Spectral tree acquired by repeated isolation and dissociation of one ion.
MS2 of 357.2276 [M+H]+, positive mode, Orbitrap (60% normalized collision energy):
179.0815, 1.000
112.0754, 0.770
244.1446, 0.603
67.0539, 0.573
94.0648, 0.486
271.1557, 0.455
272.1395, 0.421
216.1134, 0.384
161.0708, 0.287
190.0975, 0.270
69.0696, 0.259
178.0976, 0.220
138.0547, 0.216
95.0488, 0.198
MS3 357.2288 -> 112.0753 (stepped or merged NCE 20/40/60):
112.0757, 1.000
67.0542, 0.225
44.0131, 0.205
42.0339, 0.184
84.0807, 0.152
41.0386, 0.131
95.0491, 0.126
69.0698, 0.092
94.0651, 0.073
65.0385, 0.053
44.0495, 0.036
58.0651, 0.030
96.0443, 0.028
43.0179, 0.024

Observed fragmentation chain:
C20H29N4O2+ -(C14H19N3O)-> C6H10NO+
Formula: C20H28N4O2. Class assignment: Furo2,3-dpyrimidines. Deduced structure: Cc1nc(N2CCCC(C(=O)NC3CCCC3)C2)c2c(C)c(C)oc2n1. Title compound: N-CYCLOPENTYL-1-{2,5,6-TRIMETHYLFURO[2,3-D]PYRIMIDIN-4-YL}PIPERIDINE-3-CARBOXAMIDE.
